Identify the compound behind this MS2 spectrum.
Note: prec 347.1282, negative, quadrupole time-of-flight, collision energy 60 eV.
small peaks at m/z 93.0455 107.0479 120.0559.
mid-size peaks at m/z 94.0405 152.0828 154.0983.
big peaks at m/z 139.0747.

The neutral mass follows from [M-H]- as 347.1282 + 1.0073 = 348.1355 Da.
82 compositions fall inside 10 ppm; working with C17H21ClN4O2 (+0.5 ppm; RDBE 9).
How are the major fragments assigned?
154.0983 C7H12N3O-, loss of C10H8ClNO
152.0828 C7H10N3O-, loss of C10H10ClNO
120.0559 C6H6N3-, loss of C11H14ClNO2
94.0405 C4H4N3-, loss of C13H16ClNO2
The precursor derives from 6-chloro-N-[3-(2-methoxyethyl)-1-methyl-1H-pyrazol-5-yl]-1,2,3,4-tetrahydroisoquinoline-2-carboxamide (C17H21ClN4O2), SMILES n1(C)nc(CCOC)cc1NC(=O)N1CCc2cc(Cl)ccc2C1.
